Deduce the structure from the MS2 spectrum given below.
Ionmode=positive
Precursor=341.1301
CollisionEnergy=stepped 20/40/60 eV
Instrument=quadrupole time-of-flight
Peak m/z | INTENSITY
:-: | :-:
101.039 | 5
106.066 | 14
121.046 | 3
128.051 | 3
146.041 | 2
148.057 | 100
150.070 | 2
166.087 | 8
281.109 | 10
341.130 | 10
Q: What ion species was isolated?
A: [M+H]+
Q: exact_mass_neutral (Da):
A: 340.1223
Q: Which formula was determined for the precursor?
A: C19H18FN2O3+
Q: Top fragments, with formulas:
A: 281.109 C17H14FN2O+, 148.057 C9H7FN+
Q: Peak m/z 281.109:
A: C17H14FN2O+
Q: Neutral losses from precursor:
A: C2H4O2 (acetic acid) to 281.109
Q: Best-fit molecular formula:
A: C19H17FN2O3
Q: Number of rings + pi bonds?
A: 12
Q: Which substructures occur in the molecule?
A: carboxylic acid, amide, benzene ring, indole, aryl fluoride
Q: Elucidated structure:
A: O=C(O)CCc1ccc(NC(=O)Cc2c[nH]c3ccc(F)cc23)cc1
Q: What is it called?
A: 3-{4-[2-(5-fluoro-1H-indol-3-yl)acetamido]phenyl}propanoic acid
